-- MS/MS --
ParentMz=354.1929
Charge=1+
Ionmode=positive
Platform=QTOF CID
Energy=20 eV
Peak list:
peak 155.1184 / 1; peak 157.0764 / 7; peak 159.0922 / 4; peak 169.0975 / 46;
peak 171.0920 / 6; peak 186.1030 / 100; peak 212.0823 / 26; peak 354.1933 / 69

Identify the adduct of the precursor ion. [M+H]+. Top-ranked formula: C19H23N5O2. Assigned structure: CN1CCC(CNC(=O)N2Cc3cnn(-c4ccccc4)c3C2)CC1=O.
